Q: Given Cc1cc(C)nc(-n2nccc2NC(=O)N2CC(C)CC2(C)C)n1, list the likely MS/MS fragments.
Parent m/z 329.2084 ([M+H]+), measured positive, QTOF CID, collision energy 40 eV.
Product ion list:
abundant, over 30%: 97.1018, 98.0974, 190.1093, 216.0886 | less abundant, 5 to 30%: 69.0707, 83.0500, 98.0607, 107.0611, 123.0799, 140.1075, 160.0875, 173.0829 | low abundance, up to 5%: 83.0863, 114.1283, 135.0921, 145.0763
Collision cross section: 181.1
